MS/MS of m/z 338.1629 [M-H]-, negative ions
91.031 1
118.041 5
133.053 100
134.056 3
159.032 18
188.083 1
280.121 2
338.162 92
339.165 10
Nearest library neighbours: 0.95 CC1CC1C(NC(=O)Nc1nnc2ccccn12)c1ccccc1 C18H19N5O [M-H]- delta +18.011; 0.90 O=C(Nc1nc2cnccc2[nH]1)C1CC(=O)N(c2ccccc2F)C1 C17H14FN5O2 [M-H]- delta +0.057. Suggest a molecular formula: C18H21N5O2. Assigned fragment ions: 159.032 C7H3N4O-; 133.053 C6H5N4-; 118.041 C6H4N3-. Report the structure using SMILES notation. CC(C)(O)CN(Cc1ccccc1)C(=O)Nc1nnc2ccccn12. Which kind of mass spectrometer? Bruker timsTOF Pro 2. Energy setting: 20/40/60 eV combined. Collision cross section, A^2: 186.2.
